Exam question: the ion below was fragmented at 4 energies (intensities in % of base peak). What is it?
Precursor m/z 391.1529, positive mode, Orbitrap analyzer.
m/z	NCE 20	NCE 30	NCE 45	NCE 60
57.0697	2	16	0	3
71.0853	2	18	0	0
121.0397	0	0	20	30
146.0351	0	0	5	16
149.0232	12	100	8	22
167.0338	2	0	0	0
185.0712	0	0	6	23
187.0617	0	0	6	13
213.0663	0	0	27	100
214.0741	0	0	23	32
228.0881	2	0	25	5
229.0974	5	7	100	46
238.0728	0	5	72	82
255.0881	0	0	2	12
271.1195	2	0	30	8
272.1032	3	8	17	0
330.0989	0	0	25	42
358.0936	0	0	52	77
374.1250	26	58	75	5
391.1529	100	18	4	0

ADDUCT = [M+H]+
FRAGMENTS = 374.1250 C20H16N5O3+, 358.0936 C19H12N5O3+, 330.0989 C18H12N5O2+, 271.1195 C14H15N4O2+, 255.0881 C13H11N4O2+, 238.0728 C12H8N5O+, 121.0397 C6H5N2O+
FORMULA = C20H18N6O3
NAME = BAY 61-3606
SMILES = COc1ccc(-c2cc3nccn3c(Nc3ncccc3C(N)=O)n2)cc1OC
